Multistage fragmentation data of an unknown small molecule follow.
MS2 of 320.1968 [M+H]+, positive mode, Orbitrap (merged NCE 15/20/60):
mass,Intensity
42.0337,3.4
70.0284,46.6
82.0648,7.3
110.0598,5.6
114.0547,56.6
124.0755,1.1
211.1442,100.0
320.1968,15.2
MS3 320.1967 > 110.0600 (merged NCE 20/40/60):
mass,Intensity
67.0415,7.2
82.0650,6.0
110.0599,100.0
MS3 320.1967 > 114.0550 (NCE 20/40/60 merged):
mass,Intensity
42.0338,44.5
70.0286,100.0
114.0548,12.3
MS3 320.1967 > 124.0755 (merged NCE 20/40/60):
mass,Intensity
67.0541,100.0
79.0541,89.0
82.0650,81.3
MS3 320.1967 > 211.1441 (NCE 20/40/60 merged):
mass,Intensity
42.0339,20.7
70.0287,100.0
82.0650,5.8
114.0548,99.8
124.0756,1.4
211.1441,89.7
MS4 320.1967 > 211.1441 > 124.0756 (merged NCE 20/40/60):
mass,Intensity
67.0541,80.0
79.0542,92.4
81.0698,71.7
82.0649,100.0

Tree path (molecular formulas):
C17H26N3O3+ -(C11H18N2O2)-> C6H8NO+
C17H26N3O3+ -(C12H18N2O)-> C5H8NO2+
C17H26N3O3+ -(C10H16N2O2)-> C7H10NO+
C17H26N3O3+ -(C6H7NO)-> C11H19N2O2+ -(C4H9NO)-> C7H10NO+
Question: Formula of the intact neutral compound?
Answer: C17H25N3O3
Question: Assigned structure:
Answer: c1(OCC2CCN(C(=O)N3CCOCC3)CC2)ccncc1C
